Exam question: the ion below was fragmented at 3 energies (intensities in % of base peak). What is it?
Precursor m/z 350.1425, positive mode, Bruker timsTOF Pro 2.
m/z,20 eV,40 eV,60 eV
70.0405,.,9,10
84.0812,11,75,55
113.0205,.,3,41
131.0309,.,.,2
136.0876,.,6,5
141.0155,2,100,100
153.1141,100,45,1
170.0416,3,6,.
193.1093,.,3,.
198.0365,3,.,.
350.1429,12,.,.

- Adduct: [M+H]+
- Assign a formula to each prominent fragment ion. 141.0155 C7H3F2O+, 113.0205 C6H3F2+, 84.0812 C5H10N+, 70.0405 C2H4N3+
- Assigned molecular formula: C16H17F2N5O2
- Suggested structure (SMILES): O=C(NCC(=O)N1CCCCC1c1nc[nH]n1)c1cc(F)cc(F)c1
